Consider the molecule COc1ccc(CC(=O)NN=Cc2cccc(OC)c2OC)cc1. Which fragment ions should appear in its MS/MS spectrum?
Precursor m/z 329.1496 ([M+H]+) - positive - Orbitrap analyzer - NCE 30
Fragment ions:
Abundant: [181.097 121.065 164.070]
Less abundant: [329.148 137.059 149.047 136.075]
Low abundance: [151.075 166.086 122.036 191.081 109.065]
